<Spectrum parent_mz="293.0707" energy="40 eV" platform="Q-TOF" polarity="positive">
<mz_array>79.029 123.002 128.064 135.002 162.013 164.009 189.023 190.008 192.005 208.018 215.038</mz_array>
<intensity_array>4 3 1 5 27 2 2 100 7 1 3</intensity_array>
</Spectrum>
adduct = [M+H]+
formula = C12H12N4O3S
smiles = c1nccnc1-c1nc(C(=O)NC(C)C(=O)OC)cs1
